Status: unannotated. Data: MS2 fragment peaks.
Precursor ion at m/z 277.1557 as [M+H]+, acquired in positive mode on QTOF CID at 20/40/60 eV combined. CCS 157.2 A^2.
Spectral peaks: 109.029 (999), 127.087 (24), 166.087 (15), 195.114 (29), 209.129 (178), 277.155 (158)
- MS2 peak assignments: 209.129 C11H17N2O2+; 109.029 C6H5O2+
- m/z 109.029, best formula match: C6H5O2+
- What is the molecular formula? C15H20N2O3
- Double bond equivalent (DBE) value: 7
- Substructure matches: amide; furan
- Write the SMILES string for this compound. C(=O)(c1ccoc1C)N1CCCN(C(=O)C2CC2)CC1
